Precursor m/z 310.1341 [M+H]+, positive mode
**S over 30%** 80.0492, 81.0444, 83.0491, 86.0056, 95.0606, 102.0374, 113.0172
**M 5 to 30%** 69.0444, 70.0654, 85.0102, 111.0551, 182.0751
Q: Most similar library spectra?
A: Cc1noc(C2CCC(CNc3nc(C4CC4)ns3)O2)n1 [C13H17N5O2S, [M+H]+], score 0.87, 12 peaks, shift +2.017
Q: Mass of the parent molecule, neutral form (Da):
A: 309.1259
Q: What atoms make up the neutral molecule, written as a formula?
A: C13H19N5O2S
Q: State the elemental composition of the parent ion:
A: C13H20N5O2S+
Q: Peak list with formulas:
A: 113.0172 C4H5N2S+, 81.0444 C4H5N2+, 80.0492 C5H6N+
Q: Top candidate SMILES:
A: Cc1noc(C2CCC(CNc3nc(C(C)C)ns3)O2)n1
Q: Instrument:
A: Bruker timsTOF Pro 2
Q: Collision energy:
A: 60 eV
Q: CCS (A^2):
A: 166.6
